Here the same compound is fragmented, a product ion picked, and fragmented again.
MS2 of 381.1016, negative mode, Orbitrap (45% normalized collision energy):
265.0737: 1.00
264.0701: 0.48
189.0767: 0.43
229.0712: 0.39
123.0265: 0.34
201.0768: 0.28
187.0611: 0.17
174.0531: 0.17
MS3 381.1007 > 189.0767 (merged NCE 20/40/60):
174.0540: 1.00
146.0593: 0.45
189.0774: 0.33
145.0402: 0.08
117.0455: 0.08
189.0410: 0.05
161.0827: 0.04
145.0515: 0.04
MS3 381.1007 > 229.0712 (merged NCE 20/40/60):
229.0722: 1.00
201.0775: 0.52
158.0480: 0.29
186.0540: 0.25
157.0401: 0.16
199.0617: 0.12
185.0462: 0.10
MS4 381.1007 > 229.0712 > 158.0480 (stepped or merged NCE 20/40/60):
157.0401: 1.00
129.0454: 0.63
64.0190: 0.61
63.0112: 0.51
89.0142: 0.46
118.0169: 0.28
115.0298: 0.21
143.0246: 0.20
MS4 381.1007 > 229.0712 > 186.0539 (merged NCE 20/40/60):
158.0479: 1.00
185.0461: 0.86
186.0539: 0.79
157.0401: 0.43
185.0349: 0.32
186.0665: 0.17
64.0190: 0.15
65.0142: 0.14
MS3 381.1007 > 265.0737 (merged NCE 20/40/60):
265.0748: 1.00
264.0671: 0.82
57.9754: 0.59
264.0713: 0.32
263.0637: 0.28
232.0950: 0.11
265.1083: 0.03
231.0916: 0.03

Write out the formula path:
C19H17N4O3S- -(C10H8O2S)-> C9H9N4O-
C19H17N4O3S- -(C5H8OS)-> C14H9N4O2-
Which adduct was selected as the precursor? [M-H]-. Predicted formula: C19H18N4O3S. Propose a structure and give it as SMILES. CSc1ccccc1C(=O)Nc1nn(C)c2c1C(c1ccco1)CC(=O)N2.
